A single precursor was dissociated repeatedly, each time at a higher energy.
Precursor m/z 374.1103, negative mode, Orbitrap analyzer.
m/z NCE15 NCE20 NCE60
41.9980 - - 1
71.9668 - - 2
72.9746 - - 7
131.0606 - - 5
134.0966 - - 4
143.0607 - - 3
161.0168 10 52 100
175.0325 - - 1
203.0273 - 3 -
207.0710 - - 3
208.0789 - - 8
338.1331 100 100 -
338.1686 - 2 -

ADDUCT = [M+Cl]-
FRAGMENTS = 338.1331 C19H20N3OS-
FORMULA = C19H21N3OS
NAME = 2-[(1H-benzimidazol-2-ylmethyl)sulfanyl]-N-mesitylacetamide
SMILES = Cc1cc(C)c(NC(=O)CSCc2nc3ccccc3[nH]2)c(C)c1
